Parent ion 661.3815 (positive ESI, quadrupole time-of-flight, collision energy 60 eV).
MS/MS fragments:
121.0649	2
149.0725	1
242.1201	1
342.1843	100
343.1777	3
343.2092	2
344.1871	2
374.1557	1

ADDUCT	[2M+Na]+
FORMULA	C19H26FNO2
SMILES	O=C(NCC1CCCC(CO)C1)C1(c2cccc(F)c2)CCC1
